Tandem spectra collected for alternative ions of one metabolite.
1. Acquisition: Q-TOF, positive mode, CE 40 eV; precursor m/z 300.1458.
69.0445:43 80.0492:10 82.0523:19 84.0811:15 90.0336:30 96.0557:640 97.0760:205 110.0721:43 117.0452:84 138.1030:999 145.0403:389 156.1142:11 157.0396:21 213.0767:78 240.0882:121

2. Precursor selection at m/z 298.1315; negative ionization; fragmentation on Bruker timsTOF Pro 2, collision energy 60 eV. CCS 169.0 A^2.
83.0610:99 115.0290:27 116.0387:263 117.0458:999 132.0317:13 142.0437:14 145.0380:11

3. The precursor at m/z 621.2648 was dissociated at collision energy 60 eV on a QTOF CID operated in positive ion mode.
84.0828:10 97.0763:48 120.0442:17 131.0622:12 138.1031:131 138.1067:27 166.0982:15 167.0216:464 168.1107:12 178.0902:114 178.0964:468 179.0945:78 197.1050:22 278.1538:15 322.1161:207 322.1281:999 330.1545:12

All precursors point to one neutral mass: 299.1385 from 300.1458 as [M+H]+, 299.1388 from 298.1315 as [M-H]-, 299.1378 from 621.2648 as [2M+Na]+.
Formula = C15H17N5O2
Fragments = from the [2M+Na]+ precursor, 322.1281 C15H17N5NaO2+, 167.0216 C8H4N2NaO+, 138.1031 C7H12N3+
Smiles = CCCn1c(C)nnc1COC(=O)c1cccc2cn[nH]c12
